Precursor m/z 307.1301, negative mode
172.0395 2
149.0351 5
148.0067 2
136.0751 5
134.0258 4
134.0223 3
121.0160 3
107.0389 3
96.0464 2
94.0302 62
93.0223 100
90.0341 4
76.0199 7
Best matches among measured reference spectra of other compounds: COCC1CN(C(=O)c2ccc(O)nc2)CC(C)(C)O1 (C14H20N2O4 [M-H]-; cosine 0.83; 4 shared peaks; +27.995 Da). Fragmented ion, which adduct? [M-H]-. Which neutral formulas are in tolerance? C15H20N2O5 (+0.5 ppm), C13H25O6P (-4.9 ppm), C16H21FN2OS (+4.9 ppm), C15H23ClF2O2 (+6.2 ppm), C14H21N4O2P (-9.2 ppm); 34 CHNOPSFCl formulas within 10 ppm. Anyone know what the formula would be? C15H20N2O5. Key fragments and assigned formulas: 134.0258 C7H4NO2-; 94.0302 C5H4NO-; 93.0223 C5H3NO-; 90.0341 C6H4N-; 76.0199 C5H2N-. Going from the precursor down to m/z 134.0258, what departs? C8H15NO3. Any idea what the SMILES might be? CC(C)Oc1ccc(C(=O)N2CCCC(O)(C(=O)O)C2)cn1. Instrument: Bruker timsTOF Pro 2. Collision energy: 60 eV. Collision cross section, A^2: 180.1.
